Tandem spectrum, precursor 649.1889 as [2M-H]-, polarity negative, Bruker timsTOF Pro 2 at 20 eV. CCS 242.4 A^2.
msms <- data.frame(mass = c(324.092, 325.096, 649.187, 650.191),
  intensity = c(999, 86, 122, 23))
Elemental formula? C15H19NO5S
Main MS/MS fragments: 324.092 C15H18NO5S-
Unsaturation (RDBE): 7
